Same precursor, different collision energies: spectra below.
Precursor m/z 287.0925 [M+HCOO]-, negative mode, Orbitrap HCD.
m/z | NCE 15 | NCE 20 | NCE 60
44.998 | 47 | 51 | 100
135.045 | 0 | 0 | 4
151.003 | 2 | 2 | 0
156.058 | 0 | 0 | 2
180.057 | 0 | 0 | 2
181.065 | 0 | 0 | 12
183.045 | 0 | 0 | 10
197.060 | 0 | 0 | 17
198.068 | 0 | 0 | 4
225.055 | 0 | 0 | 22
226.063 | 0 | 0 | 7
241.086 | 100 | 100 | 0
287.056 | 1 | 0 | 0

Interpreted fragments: 241.086 C15H13O3-; 225.055 C14H9O3-; 197.060 C13H9O2-; 181.065 C13H9O-. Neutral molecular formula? C15H14O3. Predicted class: Phenylpropanoids and polyketides / Stilbenes. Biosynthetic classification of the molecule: Shikimates and Phenylpropanoids > Stilbenoids. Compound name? Thunalbene. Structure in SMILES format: COc1cc(O)cc(C=Cc2cccc(O)c2)c1. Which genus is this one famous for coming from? Pholidota.
